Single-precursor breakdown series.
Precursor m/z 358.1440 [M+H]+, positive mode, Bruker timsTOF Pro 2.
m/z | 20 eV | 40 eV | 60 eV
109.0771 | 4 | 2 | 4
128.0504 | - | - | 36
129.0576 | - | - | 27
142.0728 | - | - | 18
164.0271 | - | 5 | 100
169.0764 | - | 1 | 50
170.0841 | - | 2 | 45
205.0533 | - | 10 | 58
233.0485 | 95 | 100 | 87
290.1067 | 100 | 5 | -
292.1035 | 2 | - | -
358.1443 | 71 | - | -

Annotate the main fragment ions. 290.1067 C15H17ClN3O+; 233.0485 C12H10ClN2O+; 205.0533 C11H10ClN2+; 170.0841 C11H10N2+; 169.0764 C11H9N2+; 129.0576 C9H7N+; 128.0504 C9H6N+. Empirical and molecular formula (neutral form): C18H20ClN5O. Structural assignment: Cc1nn(-c2ccc(C(=O)NCCCn3cccn3)cc2)c(C)c1Cl.
